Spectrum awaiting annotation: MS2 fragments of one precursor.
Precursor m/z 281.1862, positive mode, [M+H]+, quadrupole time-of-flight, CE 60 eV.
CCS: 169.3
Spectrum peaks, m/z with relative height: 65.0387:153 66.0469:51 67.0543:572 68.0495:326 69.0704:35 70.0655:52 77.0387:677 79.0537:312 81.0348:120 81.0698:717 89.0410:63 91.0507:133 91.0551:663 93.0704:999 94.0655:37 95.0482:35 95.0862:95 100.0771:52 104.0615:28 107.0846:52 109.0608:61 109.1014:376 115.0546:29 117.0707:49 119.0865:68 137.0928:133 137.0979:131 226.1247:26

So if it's [M+H]+, the molecule itself is 281.1862 - 1.0073 = 280.1789 Da.
Formula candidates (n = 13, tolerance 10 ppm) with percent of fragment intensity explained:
C15H24N2O3 +0.8 ppm, 97%
C8H21FN8O2 +6.3 ppm, 52%
C13H21FN6 -8.0 ppm, 88%
In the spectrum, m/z 137.0979 is attributed to C9H13O+ from C15H24N2O3, which C13H21FN6 cannot reproduce.
Going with C15H24N2O3 here - most fragments fit it, +0.8 ppm off, RDBE 5.
Key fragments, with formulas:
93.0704 C7H9+, loss of C8H16N2O3
91.0551 C7H7+, loss of C8H18N2O3
81.0698 C6H9+, loss of C9H16N2O3
77.0387 C6H5+, loss of C9H20N2O3
67.0543 C5H7+, loss of C10H18N2O3
Portions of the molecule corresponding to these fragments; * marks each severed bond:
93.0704 *C=C1CCC(*)CC1
91.0551 *C=C1CCC(*)CC1
The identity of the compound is COC1CC(C(N)=O)N(C(=O)C=C2CCC(C)CC2)C1, formula C15H24N2O3.
